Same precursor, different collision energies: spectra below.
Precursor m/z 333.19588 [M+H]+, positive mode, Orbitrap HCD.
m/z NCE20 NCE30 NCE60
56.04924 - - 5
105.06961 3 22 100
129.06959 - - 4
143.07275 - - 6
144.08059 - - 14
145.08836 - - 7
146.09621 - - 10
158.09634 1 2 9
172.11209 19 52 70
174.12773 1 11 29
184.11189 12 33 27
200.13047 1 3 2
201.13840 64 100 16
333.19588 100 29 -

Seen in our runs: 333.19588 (C22H25N2O+) tops the low-energy scan, 105.06961 (C8H9+) tops the high-energy scan.
What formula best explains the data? C22H24N2O. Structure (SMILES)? CCn1cc2c3c(cccc31)CN(C(=O)Cc1ccccc1C)CC2. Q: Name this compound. 1-(1-ETHYL-1,3,4,6-TETRAHYDRO-5H-AZEPINO[5,4,3-CD]INDOL-5-YL)-2-(2-METHYLPHENYL)-1-ETHANONE.
